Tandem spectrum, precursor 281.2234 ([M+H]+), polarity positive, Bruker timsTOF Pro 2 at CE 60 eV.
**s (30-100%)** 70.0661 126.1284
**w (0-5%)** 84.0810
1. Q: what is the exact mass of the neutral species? 280.2151
2. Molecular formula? C16H28N2O2
3. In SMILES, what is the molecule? N1(CC(C)C)CCCC1C(=O)N1CCOC2CCCC21
